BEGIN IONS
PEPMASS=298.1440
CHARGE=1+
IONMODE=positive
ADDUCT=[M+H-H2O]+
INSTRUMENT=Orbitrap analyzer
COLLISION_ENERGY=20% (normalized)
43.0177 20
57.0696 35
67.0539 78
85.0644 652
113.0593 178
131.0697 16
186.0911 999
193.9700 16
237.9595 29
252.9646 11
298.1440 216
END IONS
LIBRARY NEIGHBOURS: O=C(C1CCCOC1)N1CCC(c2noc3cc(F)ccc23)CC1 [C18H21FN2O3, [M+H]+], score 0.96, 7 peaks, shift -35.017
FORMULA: C18H21NO4
DIAGNOSTIC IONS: 57.0696 = butyl cation
SMILES: O=C(NCC(O)c1ccc(-c2ccco2)cc1)C1CCOCC1
NAME: N-{2-[4-(furan-2-yl)phenyl]-2-hydroxyethyl}oxane-4-carboxamide
